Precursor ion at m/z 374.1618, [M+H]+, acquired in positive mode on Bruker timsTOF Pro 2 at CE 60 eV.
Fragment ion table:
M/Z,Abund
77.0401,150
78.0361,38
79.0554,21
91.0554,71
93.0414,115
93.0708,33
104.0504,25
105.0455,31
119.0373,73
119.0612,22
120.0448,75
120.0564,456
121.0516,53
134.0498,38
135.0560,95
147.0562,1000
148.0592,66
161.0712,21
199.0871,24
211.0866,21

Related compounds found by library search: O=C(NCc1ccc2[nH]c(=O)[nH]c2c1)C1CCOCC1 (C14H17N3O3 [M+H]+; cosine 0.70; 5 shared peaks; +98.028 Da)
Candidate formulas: C10H21F6N5O3 (-0.9 ppm), C21H19N5O2 (+1.7 ppm), C15H21F2N5O4 (-4.4 ppm), C14H26ClF2N3O4 (-9.3 ppm); 74 CHNOPSFCl formulas within 10 ppm
From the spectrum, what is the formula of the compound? C21H19N5O2
Precursor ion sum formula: C21H20N5O2+
Which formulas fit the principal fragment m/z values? 147.0562 C8H7N2O+, 135.0560 C7H7N2O+, 134.0498 C7H6N2O+, 120.0564 C6H6N3+, 120.0448 C7H6NO+, 91.0554 C7H7+, 78.0361 C5H4N+, 77.0401 C6H5+
Any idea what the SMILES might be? c1cncc(-c2noc(C3CC34CCN(c3nc5ccccc5o3)CC4)n2)c1
